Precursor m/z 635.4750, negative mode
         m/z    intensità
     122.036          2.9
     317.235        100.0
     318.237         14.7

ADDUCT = [2M-H]-
NEUTRAL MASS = 318.2420
FORMULA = C18H30N4O
SMILES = O=C(CCc1nnc[nH]1)NCC1(C2CCCCC2)CCCCC1
INSTRUMENT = Bruker timsTOF Pro 2
COLLISION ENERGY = stepped 20/40/60 eV
CCS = 256.7
